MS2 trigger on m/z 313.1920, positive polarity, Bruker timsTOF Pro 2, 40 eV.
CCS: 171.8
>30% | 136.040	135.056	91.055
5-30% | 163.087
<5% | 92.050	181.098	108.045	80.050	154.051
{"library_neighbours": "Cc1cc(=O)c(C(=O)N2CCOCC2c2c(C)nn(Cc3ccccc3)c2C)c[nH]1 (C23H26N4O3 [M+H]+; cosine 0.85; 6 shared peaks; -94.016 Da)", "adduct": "[M+H]+", "candidate_formulas": "C10H26FN6O2P (+2.7 ppm), C19H24N2O2 (+3.0 ppm), C9H28N8S2 (-10.0 ppm); 26 CHNOPSFCl formulas within 10 ppm", "formula": "C19H24N2O2", "smiles": "CCC(Cc1ccccc1)N(CC)C(=O)c1c[nH]c(C)cc1=O"}
